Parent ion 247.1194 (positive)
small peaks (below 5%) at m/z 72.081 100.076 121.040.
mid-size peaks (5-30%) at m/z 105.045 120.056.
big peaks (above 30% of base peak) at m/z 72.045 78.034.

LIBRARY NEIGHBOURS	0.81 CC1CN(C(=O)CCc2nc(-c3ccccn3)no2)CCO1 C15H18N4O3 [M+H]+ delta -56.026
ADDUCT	[M+H]+
FORMULA	C12H14N4O2
SMILES	CN(C)C(=O)CCc1nc(-c2ccccn2)no1
INSTRUMENT	Bruker timsTOF Pro 2
COLLISION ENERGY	60 eV
CCS	156.1
